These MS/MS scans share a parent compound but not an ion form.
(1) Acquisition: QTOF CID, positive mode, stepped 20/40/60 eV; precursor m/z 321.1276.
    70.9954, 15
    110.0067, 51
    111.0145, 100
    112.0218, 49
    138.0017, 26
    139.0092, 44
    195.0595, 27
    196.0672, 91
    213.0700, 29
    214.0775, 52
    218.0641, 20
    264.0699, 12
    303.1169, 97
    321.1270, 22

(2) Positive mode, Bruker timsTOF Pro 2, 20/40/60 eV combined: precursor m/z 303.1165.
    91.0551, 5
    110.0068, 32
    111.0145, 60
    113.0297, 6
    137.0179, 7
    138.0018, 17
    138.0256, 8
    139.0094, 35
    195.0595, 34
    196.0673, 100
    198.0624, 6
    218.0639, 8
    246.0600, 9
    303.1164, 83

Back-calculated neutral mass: 320.1203 from 321.1276 as [M+H]+; 320.1198 from 303.1165 as [M+H-H2O]+.
formula: C16H20N2O3S
fragments: from the [M+H]+ precursor, 303.1169 C16H19N2O2S+, 214.0775 C9H14N2O2S+, 196.0672 C9H12N2OS+, 111.0145 C5H5NS+, 110.0067 C5H4NS+
smiles: s1cc(CC(=O)NCC(C)O)nc1COc1ccc(C)cc1
